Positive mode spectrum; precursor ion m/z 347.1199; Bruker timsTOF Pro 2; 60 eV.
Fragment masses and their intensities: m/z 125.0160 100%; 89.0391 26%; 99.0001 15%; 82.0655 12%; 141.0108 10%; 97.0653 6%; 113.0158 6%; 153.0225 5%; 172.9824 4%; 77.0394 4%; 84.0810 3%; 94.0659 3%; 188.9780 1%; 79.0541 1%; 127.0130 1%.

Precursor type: [M+H]+. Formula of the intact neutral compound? C15H23ClN2O3S. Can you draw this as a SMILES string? Cc1ccc(S(=O)(=O)NCC2(N(C)C)CCOCC2)c(Cl)c1.
